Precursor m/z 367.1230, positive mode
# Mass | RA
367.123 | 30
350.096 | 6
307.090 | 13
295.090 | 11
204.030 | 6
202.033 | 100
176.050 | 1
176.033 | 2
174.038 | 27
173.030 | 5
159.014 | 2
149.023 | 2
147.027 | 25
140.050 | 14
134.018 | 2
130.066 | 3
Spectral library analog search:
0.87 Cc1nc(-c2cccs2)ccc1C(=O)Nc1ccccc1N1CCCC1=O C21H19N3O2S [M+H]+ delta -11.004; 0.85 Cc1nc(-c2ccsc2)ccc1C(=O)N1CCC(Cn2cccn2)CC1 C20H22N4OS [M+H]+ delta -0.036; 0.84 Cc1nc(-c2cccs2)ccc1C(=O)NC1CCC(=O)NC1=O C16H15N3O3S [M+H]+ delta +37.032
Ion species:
[M+H]+
Mass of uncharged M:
366.1150
Formulas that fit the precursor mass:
C19H18N4O2S (+1.8 ppm), C13H25F3O4S2 (+3.0 ppm), C11H14F4N8O2 (-5.1 ppm), C13H22F4O5S (+9.1 ppm); 123 CHNOPSFCl formulas within 10 ppm
Formula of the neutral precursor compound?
C19H18N4O2S
Key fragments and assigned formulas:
350.096 C19H16N3O2S+, 307.090 C18H15N2OS+, 295.090 C17H15N2OS+, 202.033 C11H8NOS+, 174.038 C10H8NS+
Which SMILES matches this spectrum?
Cc1nc(-c2cccs2)ccc1C(=O)Nc1ccc(CNC(N)=O)cc1
Best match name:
N-{4-[(carbamoylamino)methyl]phenyl}-2-methyl-6-(thiophen-2-yl)pyridine-3-carboxamide
Instrument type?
Bruker timsTOF Pro 2
Which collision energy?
20/40/60 eV combined
Collision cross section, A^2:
178.7
